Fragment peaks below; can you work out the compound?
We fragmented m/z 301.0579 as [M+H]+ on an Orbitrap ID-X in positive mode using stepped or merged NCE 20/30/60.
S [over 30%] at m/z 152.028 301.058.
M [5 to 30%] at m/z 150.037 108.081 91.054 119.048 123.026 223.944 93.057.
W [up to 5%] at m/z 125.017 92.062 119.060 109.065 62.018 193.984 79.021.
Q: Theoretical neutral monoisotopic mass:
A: 300.0503
Q: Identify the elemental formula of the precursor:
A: C14H13N4S2+
Q: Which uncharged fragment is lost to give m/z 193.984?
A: C7H9N
Q: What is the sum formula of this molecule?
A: C14H12N4S2
Q: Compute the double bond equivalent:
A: 11
Q: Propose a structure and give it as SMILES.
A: Cc1ccc(NC(=S)Nc2ccc3nsnc3c2)cc1
